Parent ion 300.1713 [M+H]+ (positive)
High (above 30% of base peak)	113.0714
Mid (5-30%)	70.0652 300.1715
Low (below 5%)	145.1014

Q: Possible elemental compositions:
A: C17H21N3O2 (+2.2 ppm), C14H25ClF3N (+4.2 ppm), C12H21F4N3O (+6.5 ppm), C11H26ClN3O4 (+9.5 ppm); 22 CHNOPSFCl formulas within 10 ppm
Q: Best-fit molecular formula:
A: C17H21N3O2
Q: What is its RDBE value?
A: 9
Q: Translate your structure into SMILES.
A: Cc1nc(NC(=O)NCC2CCCc3ccccc32)oc1C
Q: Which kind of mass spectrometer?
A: Bruker timsTOF Pro 2
Q: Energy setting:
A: stepped 20/40/60 eV
Q: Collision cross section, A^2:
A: 169.8
